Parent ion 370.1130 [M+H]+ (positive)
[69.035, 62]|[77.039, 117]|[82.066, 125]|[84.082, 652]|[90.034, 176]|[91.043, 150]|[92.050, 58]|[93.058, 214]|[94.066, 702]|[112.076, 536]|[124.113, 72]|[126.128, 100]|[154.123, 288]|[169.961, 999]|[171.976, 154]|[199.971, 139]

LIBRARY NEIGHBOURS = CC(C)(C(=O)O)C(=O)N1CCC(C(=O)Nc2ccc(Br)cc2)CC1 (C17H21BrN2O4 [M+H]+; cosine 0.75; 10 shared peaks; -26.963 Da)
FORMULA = C16H24BrN3O2
PRECURSOR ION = C16H25BrN3O2+
FRAGMENTS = 169.961 C6H5BrN+; 154.123 C9H16NO+; 112.076 C6H10NO+; 94.066 C6H8N+; 84.082 C5H10N+
DIAGNOSTIC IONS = 84.082 = tetrahydropyridinium (piperidine type)
SMILES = COc1ncc(Br)cc1CNC(=O)C1CCN(C(C)C)CC1
NAME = N-[(5-bromo-2-methoxypyridin-3-yl)methyl]-1-(propan-2-yl)piperidine-4-carboxamide
INSTRUMENT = Bruker timsTOF Pro 2
COLLISION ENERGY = 60 eV
CCS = 179.9
